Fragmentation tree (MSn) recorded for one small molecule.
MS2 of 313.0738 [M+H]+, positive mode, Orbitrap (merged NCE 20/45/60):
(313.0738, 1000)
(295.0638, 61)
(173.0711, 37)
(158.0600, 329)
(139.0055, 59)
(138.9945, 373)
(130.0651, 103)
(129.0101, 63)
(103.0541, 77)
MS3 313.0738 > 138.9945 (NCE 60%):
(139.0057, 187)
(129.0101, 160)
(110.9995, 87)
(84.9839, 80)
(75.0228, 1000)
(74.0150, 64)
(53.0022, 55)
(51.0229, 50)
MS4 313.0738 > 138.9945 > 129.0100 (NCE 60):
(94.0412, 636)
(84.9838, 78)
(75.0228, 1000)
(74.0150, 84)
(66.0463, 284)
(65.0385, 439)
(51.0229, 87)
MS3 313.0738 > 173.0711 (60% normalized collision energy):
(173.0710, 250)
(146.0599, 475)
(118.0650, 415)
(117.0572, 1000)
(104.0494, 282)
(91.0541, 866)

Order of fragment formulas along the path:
C17H14ClN2O2+ -(C10H10N2O)-> C7H4ClO+
C17H14ClN2O2+ -(C7H5ClO)-> C10H9N2O+
- Elemental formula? C17H13ClN2O2
- Compound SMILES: Clc1cccc(C(=O)NCc2cncc(-c3ccco3)c2)c1
